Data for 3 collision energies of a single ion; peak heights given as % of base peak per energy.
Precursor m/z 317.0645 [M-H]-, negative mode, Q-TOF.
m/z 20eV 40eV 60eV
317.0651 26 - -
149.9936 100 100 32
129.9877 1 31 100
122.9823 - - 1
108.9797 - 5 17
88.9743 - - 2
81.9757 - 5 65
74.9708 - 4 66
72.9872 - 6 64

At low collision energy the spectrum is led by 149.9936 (C3H2F2N3S-); at high energy, 129.9877 (C3HFN3S-) takes over.
Formula: C10H12F2N6O2S
Smiles: Cc1noc(C(C)(C)NC(=O)Nc2nnc(C(F)F)s2)n1
